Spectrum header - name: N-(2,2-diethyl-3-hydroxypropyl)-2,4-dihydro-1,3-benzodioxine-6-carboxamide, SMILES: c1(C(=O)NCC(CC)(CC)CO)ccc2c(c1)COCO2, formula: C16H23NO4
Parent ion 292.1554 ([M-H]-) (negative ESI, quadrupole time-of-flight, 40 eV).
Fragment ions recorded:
abundant, above 30% of base peak: 99.0818 [C6H11O-] 105.0350 [C7H5O-] 107.0504 [C7H7O-] 148.0410 [C8H6NO2-] 161.0482 [C9H7NO2-] 232.1344 [C14H18NO2-] 262.1448 [C15H20NO3-]
less abundant, 5-30%: 260.1291 [C15H18NO3-]
low abundance, below 5%: 160.0416 [C9H6NO2-] 178.0477
Collision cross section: 175.5
